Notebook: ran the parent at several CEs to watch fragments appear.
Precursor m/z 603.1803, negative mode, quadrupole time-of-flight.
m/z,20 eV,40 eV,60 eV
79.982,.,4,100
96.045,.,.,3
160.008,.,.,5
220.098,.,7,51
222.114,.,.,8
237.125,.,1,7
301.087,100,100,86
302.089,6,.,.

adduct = [2M-H]-
fragments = 220.098 C12H14NO3-, 79.982 H2NO2S-
formula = C12H18N2O5S
smiles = Cc1oc(S(N)(=O)=O)cc1C(=O)NC1(C)CCCOC1
